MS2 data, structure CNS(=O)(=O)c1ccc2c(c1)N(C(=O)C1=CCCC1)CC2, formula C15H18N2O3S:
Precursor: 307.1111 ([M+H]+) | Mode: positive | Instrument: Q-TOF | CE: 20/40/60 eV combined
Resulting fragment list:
mass: 212.1079, i: 100, assignment: C14H14NO+; mass: 95.0494, i: 94, assignment: C6H7O+; mass: 307.1117, i: 48, assignment: C15H19N2O3S+; mass: 184.0766, i: 24, assignment: C12H10NO+; mass: 67.0546, i: 10, assignment: C5H7+; mass: 197.0839, i: 7, assignment: C13H11NO+; mass: 276.0693, i: 7, assignment: C14H14NO3S+; mass: 185.0846, i: 6, assignment: C12H11NO+
CCS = 169.7
